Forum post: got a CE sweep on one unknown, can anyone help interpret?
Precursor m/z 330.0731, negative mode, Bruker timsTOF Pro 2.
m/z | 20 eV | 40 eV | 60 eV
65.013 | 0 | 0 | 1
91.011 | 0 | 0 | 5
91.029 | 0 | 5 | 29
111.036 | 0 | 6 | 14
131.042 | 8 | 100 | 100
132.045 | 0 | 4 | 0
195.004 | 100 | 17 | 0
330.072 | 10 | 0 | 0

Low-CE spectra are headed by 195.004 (C5H5F2N2O2S-); high-CE spectra are headed by 131.042 (C5H5F2N2-).
1. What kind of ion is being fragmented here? [M-H]-
2. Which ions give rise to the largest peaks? 195.004 C5H5F2N2O2S-, 131.042 C5H5F2N2-, 111.036 C5H4FN2-, 91.029 C5H3N2-
3. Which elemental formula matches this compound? C13H15F2N3O3S
4. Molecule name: 1-(2,2-difluoroethyl)-N-(5-ethyl-2-hydroxyphenyl)-1H-pyrazole-4-sulfonamide
5. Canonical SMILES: CCc1ccc(O)c(NS(=O)(=O)c2cnn(CC(F)F)c2)c1
